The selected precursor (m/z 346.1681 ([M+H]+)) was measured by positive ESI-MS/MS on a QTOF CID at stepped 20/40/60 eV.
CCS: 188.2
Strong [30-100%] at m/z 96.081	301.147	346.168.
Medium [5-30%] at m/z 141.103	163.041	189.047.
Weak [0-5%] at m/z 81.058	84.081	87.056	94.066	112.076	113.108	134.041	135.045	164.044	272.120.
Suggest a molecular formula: C17H20FN5O2
Identified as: N-[1-(carbamoylmethyl)piperidin-3-yl]-1-(4-fluorophenyl)-1H-pyrazole-3-carboxamide
Structure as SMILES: NC(=O)CN1CCCC(NC(=O)c2ccn(-c3ccc(F)cc3)n2)C1
